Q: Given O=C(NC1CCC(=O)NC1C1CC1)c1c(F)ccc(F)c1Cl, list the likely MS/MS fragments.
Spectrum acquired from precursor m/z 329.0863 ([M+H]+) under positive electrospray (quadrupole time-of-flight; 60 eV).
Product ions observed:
146.982 100 C6H2ClF2+
174.977 85 C7H2ClF2O+
96.984 22
77.039 18 C6H5+
174.988 16
112.013 14 C6H2F2+
